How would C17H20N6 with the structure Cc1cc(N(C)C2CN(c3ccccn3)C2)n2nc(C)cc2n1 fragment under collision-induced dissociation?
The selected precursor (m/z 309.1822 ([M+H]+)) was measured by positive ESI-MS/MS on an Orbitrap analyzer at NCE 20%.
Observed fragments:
short (up to 5%): 203.1290 [C11H15N4+]
medium (5 to 30%): 133.0757 [C8H9N2+] 177.1132 [C9H13N4+] 215.1291 [C12H15N4+]
tall (over 30%): 309.1820 [C17H21N6+]
